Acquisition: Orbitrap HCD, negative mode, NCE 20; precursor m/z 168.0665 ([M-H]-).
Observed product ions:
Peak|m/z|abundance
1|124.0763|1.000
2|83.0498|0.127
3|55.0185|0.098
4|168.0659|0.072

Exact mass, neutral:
169.0739
Which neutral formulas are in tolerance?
C6H13F2NS (+0.6 ppm), C8H11NO3 (-0.7 ppm)
Which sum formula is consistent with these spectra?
C8H11NO3
Fragment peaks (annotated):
124.0763 C7H10NO-
Which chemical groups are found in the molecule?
carboxylic acid
Enter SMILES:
Cc1nc(C(C)C)oc1C(=O)O
